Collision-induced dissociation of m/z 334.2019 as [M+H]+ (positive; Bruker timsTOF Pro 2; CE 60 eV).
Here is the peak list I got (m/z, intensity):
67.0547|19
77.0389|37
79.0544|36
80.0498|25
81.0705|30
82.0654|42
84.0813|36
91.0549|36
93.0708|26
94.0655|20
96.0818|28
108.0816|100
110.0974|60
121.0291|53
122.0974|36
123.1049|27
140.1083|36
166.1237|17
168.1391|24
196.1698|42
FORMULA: C19H27NO4
SMILES: O=C(O)c1ccccc1OCCN1CCC(C2CCCCO2)CC1
NAME: 2-{2-[4-(oxan-2-yl)piperidin-1-yl]ethoxy}benzoic acid
